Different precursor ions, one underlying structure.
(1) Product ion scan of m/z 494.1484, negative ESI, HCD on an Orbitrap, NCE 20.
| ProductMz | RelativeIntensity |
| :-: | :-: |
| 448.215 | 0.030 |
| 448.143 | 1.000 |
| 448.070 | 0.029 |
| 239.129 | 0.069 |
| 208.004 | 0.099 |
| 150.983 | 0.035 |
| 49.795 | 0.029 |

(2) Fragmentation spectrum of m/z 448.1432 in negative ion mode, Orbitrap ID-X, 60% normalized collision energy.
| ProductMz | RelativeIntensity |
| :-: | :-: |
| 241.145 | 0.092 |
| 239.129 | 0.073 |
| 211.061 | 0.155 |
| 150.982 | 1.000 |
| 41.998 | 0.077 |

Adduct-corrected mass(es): 449.1502 from 494.1484 as [M+HCOO]-; 449.1505 from 448.1432 as [M-H]-.
State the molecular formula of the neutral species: C21H22F3N5OS. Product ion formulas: from the [M-H]- precursor, 41.998 CNO-. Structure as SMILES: O=C(c1ccc(C(F)(F)F)s1)N1CCC2(C1)Nc1cccnc1N=C2NC1CCCC1.
